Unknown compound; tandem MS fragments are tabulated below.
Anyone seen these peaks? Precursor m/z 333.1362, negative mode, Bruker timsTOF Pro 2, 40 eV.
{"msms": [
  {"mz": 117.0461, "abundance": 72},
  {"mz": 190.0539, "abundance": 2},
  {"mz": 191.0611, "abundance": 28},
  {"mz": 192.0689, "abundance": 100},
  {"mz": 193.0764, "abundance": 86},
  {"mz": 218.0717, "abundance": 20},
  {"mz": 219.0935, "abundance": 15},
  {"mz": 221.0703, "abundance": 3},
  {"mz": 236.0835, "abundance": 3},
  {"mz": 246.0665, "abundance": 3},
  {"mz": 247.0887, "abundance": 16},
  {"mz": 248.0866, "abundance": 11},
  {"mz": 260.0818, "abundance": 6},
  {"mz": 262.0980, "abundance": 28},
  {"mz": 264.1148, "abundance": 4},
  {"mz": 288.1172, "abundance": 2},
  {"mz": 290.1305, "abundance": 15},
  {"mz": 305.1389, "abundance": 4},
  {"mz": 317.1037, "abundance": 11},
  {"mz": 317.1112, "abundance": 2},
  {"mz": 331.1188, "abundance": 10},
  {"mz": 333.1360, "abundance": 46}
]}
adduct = [M-H]-
neutral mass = 334.1430
precursor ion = C19H17N4O2-
fragments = 290.1305 C18H16N3O-, 262.0980 C16H12N3O-, 247.0887 C16H11N2O-, 218.0717 C14H8N3-, 193.0764 C13H9N2-, 192.0689 C13H8N2-, 191.0611 C13H7N2-, 117.0461 C7H5N2-
neutral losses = CHNO (isocyanic acid) to 290.1305
formula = C19H18N4O2
smiles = CC1C(=O)NCCN1C(=O)c1cccc(Nc2ccc(C#N)cc2)c1
